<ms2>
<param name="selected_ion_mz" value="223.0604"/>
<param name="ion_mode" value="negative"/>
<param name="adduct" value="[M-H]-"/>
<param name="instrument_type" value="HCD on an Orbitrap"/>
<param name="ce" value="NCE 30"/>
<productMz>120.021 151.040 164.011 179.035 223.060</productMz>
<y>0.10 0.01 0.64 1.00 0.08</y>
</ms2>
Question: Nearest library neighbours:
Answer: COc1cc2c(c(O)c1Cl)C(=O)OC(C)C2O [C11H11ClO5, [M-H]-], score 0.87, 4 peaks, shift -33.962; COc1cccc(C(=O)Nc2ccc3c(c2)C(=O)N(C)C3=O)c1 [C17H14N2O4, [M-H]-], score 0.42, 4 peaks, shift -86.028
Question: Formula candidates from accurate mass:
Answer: C6H13ClN4O3 (+0.3 ppm), C12H13FOS (+2.5 ppm), C9H14F2O2S (-2.6 ppm), C11H12O5 (-3.6 ppm), C7H8F4N4 (-3.7 ppm)
Question: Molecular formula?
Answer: C11H12O5
Question: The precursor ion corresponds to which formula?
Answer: C11H11O5-
Question: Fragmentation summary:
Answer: 179.035 C9H7O4-, 164.011 C8H4O4-, 120.021 C7H4O2-
Question: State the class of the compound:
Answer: Benzopyrans / 2-benzopyrans
Question: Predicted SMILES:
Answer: COc1cc(O)c2c(c1)C(O)C(C)OC2=O
